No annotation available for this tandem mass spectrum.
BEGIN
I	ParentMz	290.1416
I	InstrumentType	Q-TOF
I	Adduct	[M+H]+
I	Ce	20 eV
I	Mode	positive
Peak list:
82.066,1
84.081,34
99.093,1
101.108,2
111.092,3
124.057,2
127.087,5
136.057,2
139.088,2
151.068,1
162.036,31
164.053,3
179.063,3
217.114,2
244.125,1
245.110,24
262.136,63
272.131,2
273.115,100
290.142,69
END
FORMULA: C14H16FN5O
SMILES: NCC1CCCN1C(=O)c1cn(-c2ccc(F)cc2)nn1
